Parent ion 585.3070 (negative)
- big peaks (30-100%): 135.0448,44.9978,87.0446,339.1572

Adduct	[M+HCOO]-
Candidate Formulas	C32H44O7 (+0.2 ppm), C25H50ClFN4OS2 (-2.0 ppm), C26H40N10OS (-3.6 ppm), C21H46ClN8O4P (+3.7 ppm); 101 CHNOPSFCl formulas within 5 ppm
Formula	C32H44O7
Fragments	135.0448 C8H7O2-; 87.0446 C4H7O2-; 44.9978 CHO2-
Smiles	CC(C)C(=O)OCC(=O)C12OC(C3CCCCC3)OC1CC1C3CCC4=CC(=O)C=CC4(C)C3C(O)CC12C
Name	Ciclesonide
Instrument	Orbitrap ID-X
Collision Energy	NCE 60
